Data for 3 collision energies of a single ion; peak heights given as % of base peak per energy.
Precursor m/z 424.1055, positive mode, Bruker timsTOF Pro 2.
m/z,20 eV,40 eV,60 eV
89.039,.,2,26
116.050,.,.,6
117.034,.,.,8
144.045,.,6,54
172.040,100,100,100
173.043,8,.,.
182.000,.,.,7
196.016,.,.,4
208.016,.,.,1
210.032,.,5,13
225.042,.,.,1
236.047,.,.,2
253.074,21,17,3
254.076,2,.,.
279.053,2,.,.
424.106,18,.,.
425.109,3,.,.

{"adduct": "[M+H]+", "fragments": "253.074 C8H12F3N4S+; 210.032 C6H7F3N3S+", "formula": "C18H16F3N5O2S", "smiles": "O=C(c1c[nH]c(=O)c2ccccc12)N1CCCN(c2nnc(C(F)(F)F)s2)CC1"}
